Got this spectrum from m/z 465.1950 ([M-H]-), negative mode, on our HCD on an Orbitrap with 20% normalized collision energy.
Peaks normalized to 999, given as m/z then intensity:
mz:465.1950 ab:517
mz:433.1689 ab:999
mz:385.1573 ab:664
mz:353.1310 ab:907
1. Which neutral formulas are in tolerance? C17H29ClF2N8O3 (+0.8 ppm), C22H40Cl2N2S2 (+2.7 ppm), C25H30N4O3S (-3.4 ppm), C13H36ClN8O4PS (+3.5 ppm), C21H33ClF2N2O5 (-5.0 ppm); 112 CHNOPSFCl formulas within 5 ppm
2. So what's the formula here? C25H30N4O3S
3. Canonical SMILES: COC(=O)C(CCSC)NC(=O)c1ccc(CNCc2cnc[nH]2)cc1-c1ccccc1C
